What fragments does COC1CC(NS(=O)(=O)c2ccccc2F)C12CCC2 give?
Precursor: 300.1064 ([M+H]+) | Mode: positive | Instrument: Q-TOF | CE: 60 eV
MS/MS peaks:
123.0349 8 C3H9NO2S+
113.0408 5
108.0825 25
95.0299 97 C6H4F+
93.0573 10 C6H7N+
91.0545 66 C7H7+
81.0712 20 C6H9+
80.0498 51 C5H6N+
78.0477 12
77.0394 100
75.0231 65 C6H3+
74.0158 31
67.0550 15 C5H7+
65.0385 5 C5H5+
